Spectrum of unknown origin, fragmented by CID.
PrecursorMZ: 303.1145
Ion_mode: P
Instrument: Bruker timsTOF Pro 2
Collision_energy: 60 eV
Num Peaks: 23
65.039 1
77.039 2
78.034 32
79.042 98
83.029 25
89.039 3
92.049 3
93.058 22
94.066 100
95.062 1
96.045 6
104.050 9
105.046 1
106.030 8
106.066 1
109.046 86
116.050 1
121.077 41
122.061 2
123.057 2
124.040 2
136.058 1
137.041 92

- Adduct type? [M+H]+
- Propose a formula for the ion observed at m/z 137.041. C8H6FO+
- Loss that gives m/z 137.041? C8H10N2O2
- Which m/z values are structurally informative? 109.046 = fluorobenzyl, 77.039 = phenyl
- Formula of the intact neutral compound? C16H15FN2O3
- Molecular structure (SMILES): Cc1cccc(C(=O)OCCNC(=O)c2ccncc2)c1F
